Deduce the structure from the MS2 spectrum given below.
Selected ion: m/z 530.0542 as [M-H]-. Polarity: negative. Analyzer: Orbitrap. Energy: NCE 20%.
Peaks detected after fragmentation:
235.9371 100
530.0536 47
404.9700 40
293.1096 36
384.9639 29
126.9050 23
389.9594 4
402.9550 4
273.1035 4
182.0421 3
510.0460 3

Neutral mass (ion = [M-H]-): 530.0542 + 1.0073 = 531.0615 Da.
The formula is C21H21F3IN3O2 (-3.0 ppm, RDBE 11).
Subformula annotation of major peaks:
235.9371 C6H4FIN-, loss of C15H16F2N2O2
126.9050 I-, loss of C21H20F3N3O2; iodide
Likely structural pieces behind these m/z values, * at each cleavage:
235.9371 *Nc1ccc(I)cc1F
Annotated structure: Cobimetinib (C21H21F3IN3O2), O=C(c1ccc(F)c(F)c1Nc1ccc(I)cc1F)N1CC(O)(C2CCCCN2)C1
Can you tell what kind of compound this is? Benzene and substituted derivatives / Benzoic acids and derivatives
